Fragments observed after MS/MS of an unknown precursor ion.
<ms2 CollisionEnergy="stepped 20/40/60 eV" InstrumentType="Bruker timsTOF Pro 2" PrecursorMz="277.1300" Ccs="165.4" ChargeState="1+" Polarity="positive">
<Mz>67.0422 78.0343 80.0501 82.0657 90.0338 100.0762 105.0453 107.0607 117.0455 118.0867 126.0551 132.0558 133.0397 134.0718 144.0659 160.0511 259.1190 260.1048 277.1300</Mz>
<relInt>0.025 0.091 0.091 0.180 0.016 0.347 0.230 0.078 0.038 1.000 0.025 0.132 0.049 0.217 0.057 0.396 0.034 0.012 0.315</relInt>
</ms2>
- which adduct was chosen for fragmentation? [M+H]+
- Calc. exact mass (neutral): 276.1222
- Precursor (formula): C13H17N4O3+
- Assign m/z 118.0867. C5H12NO2+
- What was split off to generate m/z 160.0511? C5H11NO2
- Empirical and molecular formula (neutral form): C13H16N4O3
- Number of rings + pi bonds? 8
- Functional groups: alcohol, urea, pyridine, pyrrolidine, pyrazole
- Identify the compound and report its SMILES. C(=O)(Nc1cnn2ccccc12)N1CC(O)CC1CO
